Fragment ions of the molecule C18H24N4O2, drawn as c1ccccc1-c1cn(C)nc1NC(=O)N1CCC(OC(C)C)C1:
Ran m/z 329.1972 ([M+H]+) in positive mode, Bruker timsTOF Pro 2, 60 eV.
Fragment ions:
(70.0651, 100)
(117.0575, 28)
(128.0503, 18)
(130.0653, 49)
(141.0451, 20)
(142.0529, 25)
(155.0613, 20)
(157.0756, 21)
(167.0485, 21)
(182.0712, 17)
(185.0590, 17)
(200.0825, 17)
CCS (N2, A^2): 183.5
